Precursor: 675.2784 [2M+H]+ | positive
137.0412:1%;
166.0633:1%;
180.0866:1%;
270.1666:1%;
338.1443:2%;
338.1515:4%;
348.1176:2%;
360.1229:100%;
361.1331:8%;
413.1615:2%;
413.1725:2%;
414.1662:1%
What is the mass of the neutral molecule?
337.1339
Neutral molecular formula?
C18H16FN5O
Hydrogen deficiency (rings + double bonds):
13
Report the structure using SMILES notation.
CC(NC(=O)Cc1c[nH]c2cc(F)ccc12)c1nnc2ccccn12
Instrument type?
Bruker timsTOF Pro 2
Energy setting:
stepped 20/40/60 eV
Collision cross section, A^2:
254.5
